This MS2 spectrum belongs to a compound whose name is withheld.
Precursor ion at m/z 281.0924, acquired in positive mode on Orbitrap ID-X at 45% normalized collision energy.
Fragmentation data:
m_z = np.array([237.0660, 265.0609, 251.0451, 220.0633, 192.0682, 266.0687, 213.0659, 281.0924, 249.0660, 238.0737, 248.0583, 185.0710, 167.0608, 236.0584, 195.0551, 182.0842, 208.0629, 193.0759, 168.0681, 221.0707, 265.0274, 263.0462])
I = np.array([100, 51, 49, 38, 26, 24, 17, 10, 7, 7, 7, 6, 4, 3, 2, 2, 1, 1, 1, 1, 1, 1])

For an [M+H]+ ion, the uncharged species has mass 281.0924 - 1.0073 = 280.0851 Da.
Got 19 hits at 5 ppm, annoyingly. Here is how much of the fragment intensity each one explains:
C9H17F4O3P -0.1 ppm, 89%
C7H14FN6O3P +0.8 ppm, 99%
C16H12N2O3 +1.2 ppm, 99%
C8H13F5N2O3 +1.8 ppm, 91%
Coverage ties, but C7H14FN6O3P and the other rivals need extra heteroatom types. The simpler C16H12N2O3 is right (+1.2 ppm; RDBE 12).
Assigned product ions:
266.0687 C15H10N2O3+, loss of a methyl radical (CH3)
265.0609 C15H9N2O3+, loss of CH4
251.0451 C14H7N2O3+, loss of C2H6
249.0660 C15H9N2O2+, loss of methanol (CH4O)
248.0583 C15H8N2O2+, loss of CH5O
238.0737 C14H10N2O2+, loss of C2H3O
237.0660 C14H9N2O2+, loss of C2H4O
220.0633 C14H8N2O+, loss of C2H5O2
192.0682 C13H8N2+, loss of C3H5O3
Rough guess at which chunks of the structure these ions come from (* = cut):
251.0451 *Oc1c(O*)c2nccc3c4ccccc4n(c1=O)c23
220.0633 *c1c(*)c2nccc3c4ccccc4n(c1=O)c23
Assigned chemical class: Indolonaphthyridine alkaloids
Detected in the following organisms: Picrasma quassioides
The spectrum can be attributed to 4,5-DIMETHOXYCANTHIN-6-ONE, C16H12N2O3, COc1c(OC)c2nccc3c4ccccc4n(c1=O)c23.
